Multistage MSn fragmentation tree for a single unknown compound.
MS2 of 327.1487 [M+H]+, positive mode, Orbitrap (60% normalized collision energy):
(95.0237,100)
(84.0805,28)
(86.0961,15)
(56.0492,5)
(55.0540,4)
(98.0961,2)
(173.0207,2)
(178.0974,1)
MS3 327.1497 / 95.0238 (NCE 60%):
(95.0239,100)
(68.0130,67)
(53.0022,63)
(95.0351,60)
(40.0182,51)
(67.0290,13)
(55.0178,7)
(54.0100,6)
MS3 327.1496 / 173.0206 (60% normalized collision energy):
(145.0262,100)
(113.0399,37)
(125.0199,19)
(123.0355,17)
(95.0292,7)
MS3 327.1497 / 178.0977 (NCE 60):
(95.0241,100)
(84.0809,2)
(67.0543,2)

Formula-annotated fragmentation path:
C14H23N4O3S+, minus C10H20N2O2S gives C4H3N2O+
C14H23N4O3S+, minus C5H11NO2S gives C9H12N3O+
1. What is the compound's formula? C14H22N4O3S
2. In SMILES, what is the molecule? O=C(c1cn[nH]c1)N1CCC(S(=O)(=O)N2CCCCC2)CC1
